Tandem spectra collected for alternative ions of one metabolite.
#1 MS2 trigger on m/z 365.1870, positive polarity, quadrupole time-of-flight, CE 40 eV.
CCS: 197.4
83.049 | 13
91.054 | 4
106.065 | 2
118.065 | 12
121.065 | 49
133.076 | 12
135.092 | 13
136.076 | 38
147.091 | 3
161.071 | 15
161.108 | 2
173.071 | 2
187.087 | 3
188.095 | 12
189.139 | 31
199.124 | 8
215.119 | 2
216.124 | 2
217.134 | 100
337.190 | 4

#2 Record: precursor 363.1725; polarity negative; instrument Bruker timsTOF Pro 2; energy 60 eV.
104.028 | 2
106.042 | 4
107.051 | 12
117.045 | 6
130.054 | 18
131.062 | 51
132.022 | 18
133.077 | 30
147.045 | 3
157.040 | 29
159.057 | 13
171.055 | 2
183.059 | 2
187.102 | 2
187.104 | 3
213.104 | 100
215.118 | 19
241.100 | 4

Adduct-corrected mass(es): 364.1797 from 365.1870 as [M+H]+; 364.1798 from 363.1725 as [M-H]-.
{"formula": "C22H24N2O3", "fragments": "from the [M+H]+ precursor, 217.134 C13H17N2O+, 189.139 C12H17N2+, 161.071 C9H9N2O+, 136.076 C8H10NO+, 121.065 C8H9O+", "smiles": "COc1cccc(CC(=O)N2CCc3ccc(NC(=O)C4(C)CC4)cc32)c1", "name": "N-{1-[2-(3-methoxyphenyl)acetyl]-2,3-dihydro-1H-indol-6-yl}-1-methylcyclopropane-1-carboxamide"}
